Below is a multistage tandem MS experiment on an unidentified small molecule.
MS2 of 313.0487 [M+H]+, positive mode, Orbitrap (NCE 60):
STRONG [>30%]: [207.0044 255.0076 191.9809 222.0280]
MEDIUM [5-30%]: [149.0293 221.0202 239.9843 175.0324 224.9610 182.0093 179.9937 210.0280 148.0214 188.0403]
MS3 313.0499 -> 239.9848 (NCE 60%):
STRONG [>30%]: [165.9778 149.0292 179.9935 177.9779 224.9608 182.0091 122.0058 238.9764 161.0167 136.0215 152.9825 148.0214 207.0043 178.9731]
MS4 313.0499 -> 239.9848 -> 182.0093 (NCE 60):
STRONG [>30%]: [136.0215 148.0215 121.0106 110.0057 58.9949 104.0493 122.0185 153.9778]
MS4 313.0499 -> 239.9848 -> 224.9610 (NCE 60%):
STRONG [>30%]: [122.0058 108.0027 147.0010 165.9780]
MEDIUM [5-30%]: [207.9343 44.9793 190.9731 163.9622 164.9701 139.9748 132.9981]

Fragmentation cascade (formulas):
C13H17N2OS3+ -(C4H9O)-> C9H8N2S3+ -(CH3)-> C8H5N2S3+
formula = C13H16N2OS3
smiles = CSc1nc(SC)c2c3c(sc2n1)COC(C)(C)C3
name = 6,6-dimethyl-2,4-bis(methylsulfanyl)-5,8-dihydro-6H-pyrano[4',3':4,5]thieno[2,3-d]pyrimidine
